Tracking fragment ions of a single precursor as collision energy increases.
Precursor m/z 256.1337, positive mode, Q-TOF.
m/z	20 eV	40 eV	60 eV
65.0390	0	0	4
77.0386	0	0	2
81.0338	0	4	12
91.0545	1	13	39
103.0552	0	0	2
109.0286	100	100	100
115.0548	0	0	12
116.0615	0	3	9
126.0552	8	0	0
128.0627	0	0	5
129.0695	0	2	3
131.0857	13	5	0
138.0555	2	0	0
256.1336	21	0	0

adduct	[M+H]+
fragments	131.0857 C10H11+, 115.0548 C9H7+, 109.0286 C6H5O2+, 91.0545 C7H7+, 81.0338 C5H5O+
formula	C16H17NO2
smiles	Cc1ccoc1C(=O)NCC1(c2ccccc2)CC1
